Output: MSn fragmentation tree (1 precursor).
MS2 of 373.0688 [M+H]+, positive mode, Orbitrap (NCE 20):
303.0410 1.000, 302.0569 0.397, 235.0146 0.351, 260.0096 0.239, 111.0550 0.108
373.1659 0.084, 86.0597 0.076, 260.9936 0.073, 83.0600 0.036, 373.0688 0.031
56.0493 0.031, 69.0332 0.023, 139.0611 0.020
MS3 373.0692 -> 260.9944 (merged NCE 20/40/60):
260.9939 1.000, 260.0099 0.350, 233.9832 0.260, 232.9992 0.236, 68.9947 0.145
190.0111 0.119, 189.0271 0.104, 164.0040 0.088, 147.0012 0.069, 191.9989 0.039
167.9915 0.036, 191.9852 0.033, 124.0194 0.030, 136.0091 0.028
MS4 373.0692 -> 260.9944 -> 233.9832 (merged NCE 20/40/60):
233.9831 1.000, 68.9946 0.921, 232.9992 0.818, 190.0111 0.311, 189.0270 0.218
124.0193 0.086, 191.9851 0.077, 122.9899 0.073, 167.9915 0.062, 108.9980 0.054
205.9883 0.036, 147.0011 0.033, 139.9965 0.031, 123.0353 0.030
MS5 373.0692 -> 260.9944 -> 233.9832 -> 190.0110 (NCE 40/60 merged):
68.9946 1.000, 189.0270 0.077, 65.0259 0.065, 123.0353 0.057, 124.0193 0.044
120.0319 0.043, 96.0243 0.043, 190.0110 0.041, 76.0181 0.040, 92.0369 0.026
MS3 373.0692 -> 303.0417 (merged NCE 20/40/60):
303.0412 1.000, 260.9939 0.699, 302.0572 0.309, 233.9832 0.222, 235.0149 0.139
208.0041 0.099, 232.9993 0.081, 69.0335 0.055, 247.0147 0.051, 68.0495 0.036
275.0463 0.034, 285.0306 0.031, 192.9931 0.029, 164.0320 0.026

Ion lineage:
C13H12F3N6O2S+ -(C4H8N4)-> C9H4F3N2O2S+ -(CHN)-> C8H3F3NO2S+ -(CS)-> C7H3F3NO2+
C13H12F3N6O2S+ -(CH2N4)-> C12H10F3N2O2S+
Elemental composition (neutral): C13H11F3N6O2S
Translate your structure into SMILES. O=C(CCCn1cnnn1)Nc1nc2ccc(OC(F)(F)F)cc2s1
